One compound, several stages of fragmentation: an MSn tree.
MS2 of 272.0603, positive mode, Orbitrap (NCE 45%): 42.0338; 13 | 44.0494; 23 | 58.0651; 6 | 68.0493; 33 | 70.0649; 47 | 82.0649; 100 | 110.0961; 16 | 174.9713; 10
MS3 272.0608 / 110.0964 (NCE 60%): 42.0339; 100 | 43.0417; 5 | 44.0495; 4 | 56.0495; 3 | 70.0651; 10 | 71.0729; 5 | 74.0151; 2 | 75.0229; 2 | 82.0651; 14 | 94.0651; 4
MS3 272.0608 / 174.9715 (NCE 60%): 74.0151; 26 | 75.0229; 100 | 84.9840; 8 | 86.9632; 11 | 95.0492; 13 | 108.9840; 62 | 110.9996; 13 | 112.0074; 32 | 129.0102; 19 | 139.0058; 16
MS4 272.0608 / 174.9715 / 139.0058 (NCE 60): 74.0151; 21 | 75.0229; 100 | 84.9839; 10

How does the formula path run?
C13H16Cl2NO+, minus C6H4Cl2O gives C7H12N+
C13H16Cl2NO+, minus C6H11N gives C7H5Cl2O+
Adduct	[M+H]+
Formula	C13H15Cl2NO
Name	Clorgiline
Smiles	C#CCN(C)CCCOc1ccc(Cl)cc1Cl
